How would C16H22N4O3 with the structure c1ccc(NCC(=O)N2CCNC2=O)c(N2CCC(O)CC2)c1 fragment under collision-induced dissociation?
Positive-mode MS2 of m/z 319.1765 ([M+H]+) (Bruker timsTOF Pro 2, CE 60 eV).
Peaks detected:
**TALL** 119.061, 131.061, 133.076
**MEDIUM** 92.050, 106.065, 118.053, 121.075, 127.050, 130.065, 132.069, 145.076, 146.084, 147.092, 161.108, 171.092, 173.108
CCS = 174.8
